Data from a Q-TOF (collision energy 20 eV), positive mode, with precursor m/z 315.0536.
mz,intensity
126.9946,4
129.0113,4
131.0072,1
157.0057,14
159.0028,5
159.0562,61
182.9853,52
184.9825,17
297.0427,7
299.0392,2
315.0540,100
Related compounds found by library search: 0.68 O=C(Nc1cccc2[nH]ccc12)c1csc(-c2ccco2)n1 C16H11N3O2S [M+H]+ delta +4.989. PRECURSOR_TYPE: [M+H]+. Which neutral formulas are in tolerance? C10H16Cl2F4O2 (-0.1 ppm), C9H10F4N4O2S (+0.8 ppm), C16H11ClN2O3 (+1.6 ppm), C9H14O12 (-7.0 ppm); 83 CHNOPSFCl formulas within 10 ppm. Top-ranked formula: C16H11ClN2O3. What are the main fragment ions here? 297.0427 C16H10ClN2O2+; 182.9853 C8H4ClO3+; 159.0562 C9H7N2O+; 157.0057 C7H6ClO2+; 129.0113 C6H6ClO+. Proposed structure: Cc1cccc(NC(=O)c2cc(Cl)c3c(c2)OCO3)c1C#N.
